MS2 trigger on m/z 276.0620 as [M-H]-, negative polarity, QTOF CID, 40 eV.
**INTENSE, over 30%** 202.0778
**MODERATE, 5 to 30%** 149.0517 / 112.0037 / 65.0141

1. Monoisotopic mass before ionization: 277.0685
2. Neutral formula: C13H12FN3OS
3. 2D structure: Cc1ccc(NC(=O)CSc2ncccn2)cc1F
